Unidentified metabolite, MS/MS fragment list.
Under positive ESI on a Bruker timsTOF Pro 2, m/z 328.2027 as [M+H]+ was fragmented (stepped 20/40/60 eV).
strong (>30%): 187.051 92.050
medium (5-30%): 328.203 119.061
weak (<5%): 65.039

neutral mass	327.1947
precursor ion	C19H26N3O2+
fragments	187.051 C10H7N2O2+, 119.061 C7H7N2+, 92.050 C6H6N+
formula	C19H25N3O2
rdbe	9
smiles	Cc1ccn2c(=O)c(C(=O)N3CCCC3CC(C)(C)C)cnc2c1
